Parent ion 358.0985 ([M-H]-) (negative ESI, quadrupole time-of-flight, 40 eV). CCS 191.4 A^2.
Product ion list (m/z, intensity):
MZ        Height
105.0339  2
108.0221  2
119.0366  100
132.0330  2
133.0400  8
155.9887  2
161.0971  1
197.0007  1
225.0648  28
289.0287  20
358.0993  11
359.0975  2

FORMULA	C16H17N5O3S
GROUPS	aniline nitrogen; sulfonamide; benzene ring; pyrimidine
SMILES	O=S(=O)(Nc1nc2ncccn2n1)c1ccc(OC2CCCC2)cc1
